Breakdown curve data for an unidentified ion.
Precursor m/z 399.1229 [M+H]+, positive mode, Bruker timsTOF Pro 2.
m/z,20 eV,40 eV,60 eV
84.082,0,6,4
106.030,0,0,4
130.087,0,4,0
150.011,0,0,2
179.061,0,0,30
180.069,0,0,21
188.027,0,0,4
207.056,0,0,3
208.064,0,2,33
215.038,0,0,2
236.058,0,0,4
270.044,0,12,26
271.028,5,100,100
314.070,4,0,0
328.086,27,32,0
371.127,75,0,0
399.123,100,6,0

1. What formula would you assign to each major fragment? 371.127 C19H20ClN4O2+, 328.086 C17H15ClN3O2+, 270.044 C14H9ClN3O+, 180.069 C12H8N2+, 179.061 C12H7N2+
2. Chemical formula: C20H19ClN4O3
3. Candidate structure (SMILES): C1(C)C(=O)NCCCN1C(=O)c1cc(-c2ccco2)n(-c2ccc(Cl)cc2)n1
